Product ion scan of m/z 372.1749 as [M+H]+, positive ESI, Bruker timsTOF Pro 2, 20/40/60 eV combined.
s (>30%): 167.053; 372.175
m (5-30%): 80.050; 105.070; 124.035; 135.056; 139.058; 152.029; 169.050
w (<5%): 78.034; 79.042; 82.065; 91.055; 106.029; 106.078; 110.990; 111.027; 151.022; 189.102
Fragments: 167.053 C9H11OS+, 139.058 C8H11S+, 135.056 C7H7N2O+, 124.035 C7H8S+, 80.050 C5H6N+
Formula: C20H25N3O2S
Rdbe: 10
Groups: amide; pyridine; piperidine; thiophene
Smiles: C1CC(NC(=O)c2ccc(C(C)(C)C)s2)CCN1C(=O)c1ccncc1
